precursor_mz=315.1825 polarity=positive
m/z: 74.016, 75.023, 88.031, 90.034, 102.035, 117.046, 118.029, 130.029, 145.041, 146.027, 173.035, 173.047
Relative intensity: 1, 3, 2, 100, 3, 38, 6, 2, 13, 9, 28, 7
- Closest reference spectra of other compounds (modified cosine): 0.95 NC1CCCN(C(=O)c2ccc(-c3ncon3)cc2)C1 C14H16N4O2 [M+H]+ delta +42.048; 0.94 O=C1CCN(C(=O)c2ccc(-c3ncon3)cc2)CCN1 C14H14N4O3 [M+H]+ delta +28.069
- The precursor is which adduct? [M+H]+
- Neutral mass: 314.1743
- Elemental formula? C17H22N4O2
- Annotated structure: CC(C)CN1CCN(C(=O)c2ccc(-c3ncon3)cc2)CC1
- Instrument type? Bruker timsTOF Pro 2
- Energy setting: 60 eV
- Collision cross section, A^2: 183.4
